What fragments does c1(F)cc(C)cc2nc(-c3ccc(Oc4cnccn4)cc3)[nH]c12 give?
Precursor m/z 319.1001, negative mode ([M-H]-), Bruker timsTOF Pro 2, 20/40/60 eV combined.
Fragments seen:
319.101 999 C18H12FN4O-
240.071 416 C14H9FN2O-
212.076 261 C13H9FN2-
291.106 127 C17H12FN4-
250.079 114
211.068 59 C13H8FN2-
264.095 45
239.064 42 C14H8FN2O-
